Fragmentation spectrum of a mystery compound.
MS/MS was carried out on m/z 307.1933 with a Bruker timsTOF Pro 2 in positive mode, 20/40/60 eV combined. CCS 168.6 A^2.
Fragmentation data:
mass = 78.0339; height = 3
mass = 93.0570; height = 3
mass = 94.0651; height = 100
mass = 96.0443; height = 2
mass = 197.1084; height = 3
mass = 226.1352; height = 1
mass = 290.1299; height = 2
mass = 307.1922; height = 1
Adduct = [M+H]+
Formula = C16H23FN4O
Smiles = Cc1cc(CN2CC(F)CC2CNCc2ccn(C)c2)on1
